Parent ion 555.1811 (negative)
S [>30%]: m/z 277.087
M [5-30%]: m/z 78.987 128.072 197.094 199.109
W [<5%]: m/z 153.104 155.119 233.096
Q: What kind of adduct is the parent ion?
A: [2M-H]-
Q: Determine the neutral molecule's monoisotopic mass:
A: 278.0936
Q: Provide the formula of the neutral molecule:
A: C10H18N2O5S
Q: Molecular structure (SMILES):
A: C1CC(C)(C(=O)O)CN1C(=O)CN(C)S(C)(=O)=O
Q: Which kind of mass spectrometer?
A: Bruker timsTOF Pro 2
Q: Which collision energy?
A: 20/40/60 eV combined
Q: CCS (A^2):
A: 226.3
